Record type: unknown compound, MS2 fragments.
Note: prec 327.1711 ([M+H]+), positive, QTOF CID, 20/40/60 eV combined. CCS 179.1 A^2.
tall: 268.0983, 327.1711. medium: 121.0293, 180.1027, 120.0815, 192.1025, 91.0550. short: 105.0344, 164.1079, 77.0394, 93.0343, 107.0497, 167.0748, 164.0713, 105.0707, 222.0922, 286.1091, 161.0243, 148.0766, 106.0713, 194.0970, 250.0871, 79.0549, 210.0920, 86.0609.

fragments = 268.0983 C16H14NO3+; 192.1025 C11H14NO2+; 180.1027 C10H14NO2+; 164.1079 C10H14NO+; 121.0293 C7H5O2+; 120.0815 C8H10N+; 105.0344 C7H5O+; 91.0550 C7H7+
formula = C19H22N2O3
groups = amide, benzene ring
smiles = CCN(C)C(=O)c1cccc(OCC(=O)Nc2ccc(C)cc2)c1
